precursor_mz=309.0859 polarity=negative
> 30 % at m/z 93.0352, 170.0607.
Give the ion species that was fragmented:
[M-H]-
Formula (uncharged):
C15H13F3N2O2
PRECURSOR_FORMULA:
C15H12F3N2O2-
Product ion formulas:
170.0607 C11H8NO-
Structure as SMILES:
O=C(CC(F)(F)F)NCc1ccc(Oc2ccccc2)nc1
MS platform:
Bruker timsTOF Pro 2
CE:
40 eV
Collision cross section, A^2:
174.0
